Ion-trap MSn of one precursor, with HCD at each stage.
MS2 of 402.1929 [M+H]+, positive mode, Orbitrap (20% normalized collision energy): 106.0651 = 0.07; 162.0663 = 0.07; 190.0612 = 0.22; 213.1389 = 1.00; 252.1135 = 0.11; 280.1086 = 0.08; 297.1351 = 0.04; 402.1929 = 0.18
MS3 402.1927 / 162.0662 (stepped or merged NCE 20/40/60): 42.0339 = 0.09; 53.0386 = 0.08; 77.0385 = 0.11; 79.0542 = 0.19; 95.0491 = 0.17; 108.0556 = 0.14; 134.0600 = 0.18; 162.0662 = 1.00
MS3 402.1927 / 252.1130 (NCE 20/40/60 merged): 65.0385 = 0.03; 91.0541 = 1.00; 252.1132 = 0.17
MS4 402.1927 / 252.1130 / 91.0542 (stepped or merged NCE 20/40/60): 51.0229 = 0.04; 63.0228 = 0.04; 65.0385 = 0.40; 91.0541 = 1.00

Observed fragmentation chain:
C23H24N5O2+, minus C15H16N2O gives C8H8N3O+
Formula	C23H23N5O2
Smiles	Cc1nc2cc[nH]n2c(=O)c1CC(=O)N(Cc1ccccc1)C(C)c1ccccn1
